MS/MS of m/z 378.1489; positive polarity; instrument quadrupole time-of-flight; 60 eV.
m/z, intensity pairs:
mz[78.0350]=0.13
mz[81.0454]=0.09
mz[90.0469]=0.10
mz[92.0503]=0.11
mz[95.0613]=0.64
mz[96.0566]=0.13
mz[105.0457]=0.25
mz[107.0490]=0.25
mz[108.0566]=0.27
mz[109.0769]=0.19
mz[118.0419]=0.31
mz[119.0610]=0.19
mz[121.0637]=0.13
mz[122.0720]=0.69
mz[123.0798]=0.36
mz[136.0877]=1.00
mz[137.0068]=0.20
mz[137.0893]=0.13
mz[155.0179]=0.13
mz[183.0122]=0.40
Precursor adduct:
[M+H]+
Q: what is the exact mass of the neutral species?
377.1409
The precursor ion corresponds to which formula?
C18H24N3O4S+
Annotated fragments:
183.0122 C8H7O3S+; 137.0068 C7H5OS+; 136.0877 C7H10N3+; 122.0720 C6H8N3+; 119.0610 C7H7N2+; 109.0769 C6H9N2+; 107.0490 C7H7O+; 105.0457 C6H5N2+
Looking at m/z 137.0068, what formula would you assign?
C7H5OS+
Mass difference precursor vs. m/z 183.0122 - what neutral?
C10H17N3O
Elemental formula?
C18H23N3O4S
Rings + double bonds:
9
Which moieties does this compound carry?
carboxylic acid, aniline nitrogen, sulfonamide, benzene ring, pyrazole
Report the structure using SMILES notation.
Cc1ccc(S(=O)(=O)Nc2cnn(CC(C)C)c2C2CC2)cc1C(=O)O
